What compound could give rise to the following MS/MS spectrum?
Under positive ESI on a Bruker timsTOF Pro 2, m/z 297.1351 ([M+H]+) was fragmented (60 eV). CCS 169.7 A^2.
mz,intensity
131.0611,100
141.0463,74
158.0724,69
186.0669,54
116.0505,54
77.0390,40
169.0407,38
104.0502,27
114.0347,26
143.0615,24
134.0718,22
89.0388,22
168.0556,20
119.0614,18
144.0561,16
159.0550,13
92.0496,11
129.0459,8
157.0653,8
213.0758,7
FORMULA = C16H16N4O2
SMILES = O=c1c2cnn(-c3ccccc3)c2ncn1CC1CCCO1
